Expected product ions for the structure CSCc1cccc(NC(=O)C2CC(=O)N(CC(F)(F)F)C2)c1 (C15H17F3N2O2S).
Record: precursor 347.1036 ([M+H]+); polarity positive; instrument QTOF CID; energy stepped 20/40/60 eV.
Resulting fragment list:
299.1004:100[C14H14F3N2O2+] 166.0479:73[C6H7F3NO+] 146.0417:22[C6H6F2NO+] 270.0736:19[C13H11F3NO2+] 106.0654:18[C7H8N+] 134.0606:17[C8H8NO+] 91.0544:15[C7H7+] 138.0529:14[C5H7F3N+] 79.0541:11[C6H7+] 202.0863:11[C12H12NO2+] 112.0372:11[C3H5F3N+] 160.0760:9[C10H10NO+] 110.0215:7[C3H3F3N+] 77.0386:6[C6H5+] 92.0308:5[C3H4F2N+] 142.0651:5[C10H8N+] 200.0704:5[C12H10NO2+] 120.0810:5[C8H10N+] 96.0447:4[C5H6NO+] 250.0673:4[C13H10F2NO2+]
Ion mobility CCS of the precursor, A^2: 174.7
